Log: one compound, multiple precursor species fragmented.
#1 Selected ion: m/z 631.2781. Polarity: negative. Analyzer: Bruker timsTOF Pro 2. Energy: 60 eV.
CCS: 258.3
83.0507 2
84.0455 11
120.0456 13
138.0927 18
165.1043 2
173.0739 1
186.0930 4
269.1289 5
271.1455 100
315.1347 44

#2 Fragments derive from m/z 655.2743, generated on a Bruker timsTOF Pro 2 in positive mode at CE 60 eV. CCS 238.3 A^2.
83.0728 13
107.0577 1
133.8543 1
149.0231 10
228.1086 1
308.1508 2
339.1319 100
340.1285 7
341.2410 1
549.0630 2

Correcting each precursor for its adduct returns 316.1427 from 631.2781 as [2M-H]-; 316.1425 from 655.2743 as [2M+Na]+.
Question: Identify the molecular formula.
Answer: C17H20N2O4
Question: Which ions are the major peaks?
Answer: from the [2M-H]- precursor, 315.1347 C17H19N2O4-; 271.1455 C16H19N2O2-; 138.0927 C8H12NO-; 120.0456 C7H6NO-; 84.0455 C4H6NO-
Question: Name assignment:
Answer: 3-(4-cyclopropaneamidopiperidine-1-carbonyl)benzoic acid
Question: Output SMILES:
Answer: O=C(O)c1cccc(C(=O)N2CCC(NC(=O)C3CC3)CC2)c1
